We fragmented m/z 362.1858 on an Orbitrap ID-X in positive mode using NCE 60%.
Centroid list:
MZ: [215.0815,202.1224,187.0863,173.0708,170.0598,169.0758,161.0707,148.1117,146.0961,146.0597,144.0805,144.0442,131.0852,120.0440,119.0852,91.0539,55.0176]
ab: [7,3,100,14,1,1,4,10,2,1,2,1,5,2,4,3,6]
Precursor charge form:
[M+H]+
Which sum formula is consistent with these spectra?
C22H23N3O2
Connectivity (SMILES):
CC1CN(C(=O)CCCc2nc3ccccc3c(=O)[nH]2)Cc2ccccc21
